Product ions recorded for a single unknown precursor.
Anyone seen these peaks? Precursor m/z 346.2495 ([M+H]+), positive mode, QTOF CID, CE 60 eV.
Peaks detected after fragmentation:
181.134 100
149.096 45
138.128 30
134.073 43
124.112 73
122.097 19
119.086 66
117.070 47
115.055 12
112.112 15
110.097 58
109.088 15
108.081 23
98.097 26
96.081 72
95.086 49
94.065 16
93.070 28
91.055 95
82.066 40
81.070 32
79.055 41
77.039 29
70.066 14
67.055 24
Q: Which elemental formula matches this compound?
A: C20H31N3O2
Q: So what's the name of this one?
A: N-[2-(2-methoxy-5-methylphenyl)ethyl]-7-methyl-2,7-diazaspiro[4.5]decane-2-carboxamide
Q: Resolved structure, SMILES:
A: COc1ccc(C)cc1CCNC(=O)N1CCC2(CCCN(C)C2)C1
